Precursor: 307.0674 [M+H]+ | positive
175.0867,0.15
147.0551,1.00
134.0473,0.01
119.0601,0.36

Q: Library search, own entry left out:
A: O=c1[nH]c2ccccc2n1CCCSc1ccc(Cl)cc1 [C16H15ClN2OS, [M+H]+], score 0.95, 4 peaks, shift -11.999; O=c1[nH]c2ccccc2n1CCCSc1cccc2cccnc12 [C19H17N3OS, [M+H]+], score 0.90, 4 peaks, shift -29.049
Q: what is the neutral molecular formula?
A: C13H14N4OS2
Q: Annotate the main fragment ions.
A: 175.0867 C10H11N2O+, 147.0551 C8H7N2O+, 119.0601 C7H7N2+
Q: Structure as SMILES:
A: O=c1[nH]c2ccccc2n1CCCSc1nnc(C)s1
Q: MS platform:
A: Orbitrap ID-X
Q: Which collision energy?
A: NCE 60
